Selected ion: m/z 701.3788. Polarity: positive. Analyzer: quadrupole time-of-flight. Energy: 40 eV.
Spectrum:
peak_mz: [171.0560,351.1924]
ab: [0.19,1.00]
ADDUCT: [2M+H]+
NEUTRAL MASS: 350.1855
FORMULA: C19H22N6O
SMILES: CC(C)c1nnc2n1CCN(C(=O)c1ccccc1-n1cccn1)C2C
